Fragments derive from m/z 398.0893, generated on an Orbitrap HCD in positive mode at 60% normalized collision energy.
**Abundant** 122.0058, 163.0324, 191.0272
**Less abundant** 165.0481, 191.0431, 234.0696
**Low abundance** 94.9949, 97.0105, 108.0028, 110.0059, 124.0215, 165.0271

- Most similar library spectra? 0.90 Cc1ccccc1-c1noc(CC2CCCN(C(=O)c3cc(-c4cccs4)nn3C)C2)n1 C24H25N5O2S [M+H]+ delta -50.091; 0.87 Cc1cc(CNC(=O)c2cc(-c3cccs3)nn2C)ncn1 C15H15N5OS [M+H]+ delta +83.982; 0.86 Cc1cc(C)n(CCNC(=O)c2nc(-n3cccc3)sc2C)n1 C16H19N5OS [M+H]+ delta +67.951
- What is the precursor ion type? [M+H]+
- Possible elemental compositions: C16H14F3N5O2S (0.0 ppm), C14H17F2NO10 (-0.1 ppm), C12H26Cl2NO7P (-0.9 ppm), C12H16N9O3PS (-3.6 ppm); 90 CHNOPSFCl formulas within 5 ppm
- Which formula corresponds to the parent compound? C16H14F3N5O2S
- Please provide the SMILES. Cn1nc(-c2cccs2)cc1C(=O)NCCn1nc(C(F)(F)F)ccc1=O
